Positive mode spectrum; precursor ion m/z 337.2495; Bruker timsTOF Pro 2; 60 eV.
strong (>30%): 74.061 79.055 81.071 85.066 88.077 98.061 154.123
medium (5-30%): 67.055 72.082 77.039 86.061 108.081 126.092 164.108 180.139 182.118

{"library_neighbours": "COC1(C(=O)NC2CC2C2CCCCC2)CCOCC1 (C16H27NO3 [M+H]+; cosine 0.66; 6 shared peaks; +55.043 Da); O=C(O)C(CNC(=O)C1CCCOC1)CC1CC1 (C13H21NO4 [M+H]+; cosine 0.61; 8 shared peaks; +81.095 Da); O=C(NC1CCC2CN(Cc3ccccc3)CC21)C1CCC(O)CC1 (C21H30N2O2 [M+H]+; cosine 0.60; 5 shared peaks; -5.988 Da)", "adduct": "[M+H]+", "neutral_mass": "336.2413", "candidate_formulas": "C18H37ClO3 (-2.7 ppm), C19H32N2O3 (+2.8 ppm), C19H35ClF2 (+8.0 ppm); 15 CHNOPSFCl formulas within 10 ppm", "formula": "C19H32N2O3", "smiles": "C1CCC(OCCN2CCC3(CC2)CC3C(=O)N2CCCC2)OC1"}
